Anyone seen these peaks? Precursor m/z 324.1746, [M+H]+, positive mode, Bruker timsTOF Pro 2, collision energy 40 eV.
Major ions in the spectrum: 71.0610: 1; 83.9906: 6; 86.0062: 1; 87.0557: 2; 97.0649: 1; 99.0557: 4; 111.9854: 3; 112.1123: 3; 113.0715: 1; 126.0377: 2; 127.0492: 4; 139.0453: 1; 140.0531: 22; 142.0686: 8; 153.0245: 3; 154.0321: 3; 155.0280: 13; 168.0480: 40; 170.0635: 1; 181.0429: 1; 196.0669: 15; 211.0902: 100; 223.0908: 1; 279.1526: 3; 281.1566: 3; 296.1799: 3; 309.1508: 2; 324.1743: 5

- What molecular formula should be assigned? C16H25N3O2S
- SMILES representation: CC(C)CC1C(=O)NCCN1C(=O)c1cnc(C(C)(C)C)s1
